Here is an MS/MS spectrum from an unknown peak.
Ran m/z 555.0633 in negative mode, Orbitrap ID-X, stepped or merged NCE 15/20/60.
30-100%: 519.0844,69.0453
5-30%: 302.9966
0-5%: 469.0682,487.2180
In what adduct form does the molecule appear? [M+Cl]-. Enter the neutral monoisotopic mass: 520.0937. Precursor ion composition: C21H18Cl2F5N4O4-. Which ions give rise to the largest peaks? 519.0844 C21H17ClF5N4O4-. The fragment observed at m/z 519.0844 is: C21H17ClF5N4O4-. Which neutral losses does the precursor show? ClH (hydrogen chloride) to 519.0844. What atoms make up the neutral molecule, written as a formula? C21H18ClF5N4O4. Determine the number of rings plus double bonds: 12. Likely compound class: Anilides. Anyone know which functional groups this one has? amide; alcohol; benzene ring; trifluoromethyl; aryl fluoride; aryl chloride. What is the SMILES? CCn1c(CO)nn(-c2cc(OC(C)C(F)(F)F)c(C(=O)Nc3c(F)cccc3Cl)cc2F)c1=O.
